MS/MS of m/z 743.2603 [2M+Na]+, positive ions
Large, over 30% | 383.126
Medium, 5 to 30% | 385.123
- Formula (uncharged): C18H21ClN4O2
- Parent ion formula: C36H42Cl2N8NaO4+
- Instrument: Bruker timsTOF Pro 2
- Which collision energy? stepped 20/40/60 eV
- Collision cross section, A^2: 265.1
